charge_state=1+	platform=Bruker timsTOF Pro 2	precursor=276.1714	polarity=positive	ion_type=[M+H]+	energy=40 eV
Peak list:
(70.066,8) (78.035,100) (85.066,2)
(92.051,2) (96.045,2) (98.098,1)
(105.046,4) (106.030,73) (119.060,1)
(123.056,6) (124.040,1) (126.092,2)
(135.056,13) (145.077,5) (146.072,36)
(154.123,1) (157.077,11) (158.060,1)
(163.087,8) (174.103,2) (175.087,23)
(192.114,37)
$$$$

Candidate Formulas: C15H21N3O2 (+2.7 ppm), C10H21F4N3O (+7.4 ppm), C8H18FN9O (+8.3 ppm); 9 CHNOPSFCl formulas within 10 ppm
Formula: C15H21N3O2
Rdbe: 7
Groups: amide; pyridine; pyrrolidine
Name: N-[1-(pyridine-2-carbonyl)pyrrolidin-3-yl]pentanamide
Smiles: CCCCC(=O)NC1CCN(C(=O)c2ccccn2)C1
